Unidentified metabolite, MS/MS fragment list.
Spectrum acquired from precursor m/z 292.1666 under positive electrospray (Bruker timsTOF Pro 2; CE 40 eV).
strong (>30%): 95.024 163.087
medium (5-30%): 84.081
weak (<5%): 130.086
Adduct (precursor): [M+H]+
Which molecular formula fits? C15H21N3O3
Structure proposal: CC1(C(=O)O)CCN(C(=O)c2ccn(C3CCCC3)n2)C1
